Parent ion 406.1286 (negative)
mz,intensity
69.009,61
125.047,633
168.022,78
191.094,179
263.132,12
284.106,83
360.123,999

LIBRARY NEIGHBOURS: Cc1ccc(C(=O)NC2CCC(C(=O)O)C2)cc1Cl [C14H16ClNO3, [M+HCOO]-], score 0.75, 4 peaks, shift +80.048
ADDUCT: [M+HCOO]-
FORMULA: C17H20ClN5O2
RDBE: 10
SMILES: Cc1ccc(C(=O)N2CCC(n3cnc(C(N)=O)c3N)CC2)c(Cl)c1
INSTRUMENT: Bruker timsTOF Pro 2
COLLISION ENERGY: 20 eV
CCS: 200.6
